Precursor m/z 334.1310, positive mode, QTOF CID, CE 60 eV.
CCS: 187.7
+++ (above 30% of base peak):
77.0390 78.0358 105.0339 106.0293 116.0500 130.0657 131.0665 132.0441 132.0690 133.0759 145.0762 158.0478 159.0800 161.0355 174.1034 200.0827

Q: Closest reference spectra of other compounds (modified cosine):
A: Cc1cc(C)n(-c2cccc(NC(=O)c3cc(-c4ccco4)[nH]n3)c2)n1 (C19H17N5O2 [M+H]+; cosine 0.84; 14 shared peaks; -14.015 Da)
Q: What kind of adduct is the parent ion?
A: [M+H]+
Q: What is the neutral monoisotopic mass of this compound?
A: 333.1226
Q: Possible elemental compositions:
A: C18H15N5O2 (+3.4 ppm), C15H25ClNO3P (-7.0 ppm), C9H23N3O8S (+9.4 ppm); 55 CHNOPSFCl formulas within 10 ppm
Q: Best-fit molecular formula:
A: C18H15N5O2
Q: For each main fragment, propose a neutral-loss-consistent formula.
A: 200.0827 C11H10N3O+; 161.0355 C8H5N2O2+; 77.0390 C6H5+
Q: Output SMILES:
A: c1(C(=O)Nc2cccc(-c3ccnn3C)c2)cc(-c2ccco2)[nH]n1
